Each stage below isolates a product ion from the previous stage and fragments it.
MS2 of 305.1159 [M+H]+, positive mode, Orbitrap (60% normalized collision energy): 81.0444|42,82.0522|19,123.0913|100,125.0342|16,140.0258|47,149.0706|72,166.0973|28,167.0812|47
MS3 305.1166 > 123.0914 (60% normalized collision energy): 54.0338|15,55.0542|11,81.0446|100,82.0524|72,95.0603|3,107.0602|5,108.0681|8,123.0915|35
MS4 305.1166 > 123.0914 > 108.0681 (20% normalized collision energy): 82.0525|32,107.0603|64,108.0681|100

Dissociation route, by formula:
C15H18ClN4O+ -(C8H7ClN2O)-> C7H11N2+ -(CH3)-> C6H8N2+
- Identify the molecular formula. C15H17ClN4O
- Inferred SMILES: CC(NC(=O)c1cnc2n1CCCC2)c1ccc(Cl)cn1
